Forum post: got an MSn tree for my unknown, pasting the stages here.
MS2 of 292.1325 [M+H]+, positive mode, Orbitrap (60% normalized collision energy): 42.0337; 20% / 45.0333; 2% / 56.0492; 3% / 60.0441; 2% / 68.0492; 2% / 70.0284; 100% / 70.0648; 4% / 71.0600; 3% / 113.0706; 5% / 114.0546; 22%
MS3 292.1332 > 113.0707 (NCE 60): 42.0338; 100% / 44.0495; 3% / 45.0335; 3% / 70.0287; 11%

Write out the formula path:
C11H22N3O4S+ -(C6H13NO3S)-> C5H9N2O+
Deduce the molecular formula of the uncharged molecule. C11H21N3O4S. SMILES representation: C1CN(C(=O)N2CCOCC2)CCN1S(=O)(=O)CC.
